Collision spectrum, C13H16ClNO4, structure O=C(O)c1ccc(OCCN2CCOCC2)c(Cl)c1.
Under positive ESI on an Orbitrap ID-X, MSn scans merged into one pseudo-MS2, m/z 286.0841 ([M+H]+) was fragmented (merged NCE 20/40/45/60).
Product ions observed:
42.0337 -- 8 (C2H4N+)
56.0493 -- 12 (C3H6N+)
57.0571 -- 17 (C3H7N+)
70.0648 -- 20 (C4H8N+)
84.0805 -- 8 (C5H10N+)
86.0597 -- 18 (C4H8NO+)
86.0961 -- 2 (C5H12N+)
87.0675 -- 27 (C4H9NO+)
114.0911 -- 22 (C6H12NO+)
286.0842 -- 100 (C13H17ClNO4+)
